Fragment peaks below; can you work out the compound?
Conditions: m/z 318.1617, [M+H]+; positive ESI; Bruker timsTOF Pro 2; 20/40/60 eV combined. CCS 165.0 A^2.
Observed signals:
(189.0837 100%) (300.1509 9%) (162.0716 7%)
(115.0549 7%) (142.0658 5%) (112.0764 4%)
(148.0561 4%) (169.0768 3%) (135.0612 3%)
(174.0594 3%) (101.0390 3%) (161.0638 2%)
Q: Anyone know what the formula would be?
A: C17H20FN3O2
Q: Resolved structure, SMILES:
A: CC(NC(=O)C1CC(C)(O)C1)c1ccc(-n2cccn2)c(F)c1
